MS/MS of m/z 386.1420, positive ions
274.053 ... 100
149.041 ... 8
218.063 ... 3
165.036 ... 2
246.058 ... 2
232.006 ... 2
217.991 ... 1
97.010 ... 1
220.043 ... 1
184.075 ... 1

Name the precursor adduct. [M+H]+. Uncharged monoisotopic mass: 385.1348. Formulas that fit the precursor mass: C21H23NO4S (-0.1 ppm), C12H25FN5O4PS (-0.4 ppm), C12H24ClN5O7 (-4.4 ppm); 54 CHNOPSFCl formulas within 5 ppm. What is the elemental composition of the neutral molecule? C21H23NO4S. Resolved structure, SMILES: CCOC(=O)c1c(N2C(=O)C3C4C=CC(C4)C3C2=O)sc2c1CCC(C)C2. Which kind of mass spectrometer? Orbitrap ID-X. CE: NCE 60%.
